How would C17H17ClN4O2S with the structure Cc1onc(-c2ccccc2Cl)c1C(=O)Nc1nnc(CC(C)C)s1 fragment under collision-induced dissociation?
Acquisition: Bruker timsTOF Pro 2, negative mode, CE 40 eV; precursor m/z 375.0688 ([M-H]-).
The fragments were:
{"data": [
  {"mz": 339.098, "intensity": 4},
  {"mz": 260.023, "intensity": 99},
  {"mz": 224.047, "intensity": 100},
  {"mz": 196.051, "intensity": 7},
  {"mz": 192.023, "intensity": 47},
  {"mz": 169.039, "intensity": 17},
  {"mz": 156.065, "intensity": 8},
  {"mz": 156.060, "intensity": 29},
  {"mz": 141.045, "intensity": 3},
  {"mz": 107.025, "intensity": 5},
  {"mz": 79.029, "intensity": 5},
  {"mz": 72.985, "intensity": 5}
]}
Collision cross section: 193.1
